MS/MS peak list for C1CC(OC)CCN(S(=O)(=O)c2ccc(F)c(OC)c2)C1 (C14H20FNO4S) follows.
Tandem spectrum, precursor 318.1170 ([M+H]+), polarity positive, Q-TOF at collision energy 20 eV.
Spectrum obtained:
96.081 3 C6H10N+
125.040 5 C7H6FO+
189.002 23 C7H6FO3S+
218.029 11 C8H9FNO3S+
232.045 66 C9H11FNO3S+
286.091 100 C13H17FNO3S+
318.117 3 C14H21FNO4S+
Ion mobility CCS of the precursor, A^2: 165.2
